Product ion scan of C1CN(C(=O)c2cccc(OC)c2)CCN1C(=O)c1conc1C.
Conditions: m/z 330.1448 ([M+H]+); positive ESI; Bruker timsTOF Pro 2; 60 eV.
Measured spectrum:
STRONG [> 30 %]	77.039 [C6H5+] 92.026 107.049 [C7H7O+]
MEDIUM [5–30 %]	135.044 [C8H7O2+] 82.029 [C4H4NO+] 79.055 [C6H7+]
CCS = 183.7
